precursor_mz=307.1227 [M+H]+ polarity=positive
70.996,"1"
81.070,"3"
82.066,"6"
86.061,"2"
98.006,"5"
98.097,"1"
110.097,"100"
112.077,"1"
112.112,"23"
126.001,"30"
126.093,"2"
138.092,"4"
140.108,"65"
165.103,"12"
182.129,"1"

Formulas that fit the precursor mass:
C14H18N4O2S (+1.2 ppm), C11H16F2N4O4 (+4.8 ppm), C13H20ClF5 (-6.4 ppm), C16H16F2N2O2 (-8.4 ppm), C10H20F2O8 (+9.1 ppm); 41 CHNOPSFCl formulas within 10 ppm
Which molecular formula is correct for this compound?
C14H18N4O2S
Hydrogen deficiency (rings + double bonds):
8
Q: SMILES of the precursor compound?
c1(C)ncsc1-c1nc(C2CN3CCCCC3CO2)no1
Instrument:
Bruker timsTOF Pro 2
Collision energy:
40 eV
CCS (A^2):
177.4
